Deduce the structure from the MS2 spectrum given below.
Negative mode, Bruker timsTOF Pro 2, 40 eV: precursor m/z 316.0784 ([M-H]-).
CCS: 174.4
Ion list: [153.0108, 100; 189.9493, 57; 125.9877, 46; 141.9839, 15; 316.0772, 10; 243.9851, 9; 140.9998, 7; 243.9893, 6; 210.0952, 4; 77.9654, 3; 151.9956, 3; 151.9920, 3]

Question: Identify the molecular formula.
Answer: C14H20ClNO3S
Question: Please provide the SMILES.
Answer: COc1cc(S(=O)(=O)NC2CCCCCC2)ccc1Cl
